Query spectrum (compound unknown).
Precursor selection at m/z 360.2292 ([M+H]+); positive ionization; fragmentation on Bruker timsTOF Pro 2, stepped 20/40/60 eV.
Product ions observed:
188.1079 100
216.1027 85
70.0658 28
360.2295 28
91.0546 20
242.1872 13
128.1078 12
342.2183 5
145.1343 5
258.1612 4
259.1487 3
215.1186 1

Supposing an [M+H]+ ion, M works out to 360.2292 - 1.0073 = 359.2219 Da.
10 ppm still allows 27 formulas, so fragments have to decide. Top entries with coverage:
C13H29N9OS +1.0 ppm, 62%
C11H31FN7O3P +2.6 ppm, 92%
C20H29N3O3 +2.9 ppm, 99%
C10H27F2N9O3 +4.0 ppm, 92%
C17H31ClFN5 -9.1 ppm, 86%
best_formula=C20H29N3O3 ppm_error=+2.9 rdbe=8
With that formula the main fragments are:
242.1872 C12H24N3O2+, loss of C8H6O
216.1027 C13H14NO2+, loss of C7H16N2O
188.1079 C12H14NO+, loss of C8H16N2O2
91.0546 C7H7+, loss of C13H23N3O3; benzyl/tropylium
70.0658 C4H8N+, loss of C16H22N2O3; pyrrolinium (proline/pyrrolidine immonium)
Fragments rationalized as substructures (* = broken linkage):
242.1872 *N1CCCC1C(=O)NCCNC(=O)C(C)(C)C
216.1027 *C(=O)C1CCCN1C(=O)Cc1ccccc1
188.1079 *C1CCCN1C(=O)Cc1ccccc1
91.0546 *Cc1ccccc1
Output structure C(C)(C)(C)C(=O)NCCNC(=O)C1CCCN1C(=O)Cc1ccccc1, formula C20H29N3O3.
